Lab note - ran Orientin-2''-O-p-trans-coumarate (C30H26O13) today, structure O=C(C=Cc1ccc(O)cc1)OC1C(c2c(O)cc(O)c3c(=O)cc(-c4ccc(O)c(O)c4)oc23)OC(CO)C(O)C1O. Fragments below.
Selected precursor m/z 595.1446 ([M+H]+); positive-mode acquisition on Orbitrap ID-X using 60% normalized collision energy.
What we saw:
65.039 3 C5H5+
91.054 21 C7H7+
119.049 44 C8H7O+
137.023 5
147.044 100 C9H7O2+
287.055 5 C15H11O6+
299.055 38 C16H11O6+
300.063 12 C16H12O6+
311.055 14 C17H11O6+
313.071 8 C17H13O6+
325.071 3 C18H13O6+
329.066 53 C17H13O7+
339.086 7 C19H15O6+
341.066 3 C18H13O7+
343.081 2 C18H15O7+
353.065 6 C19H13O7+
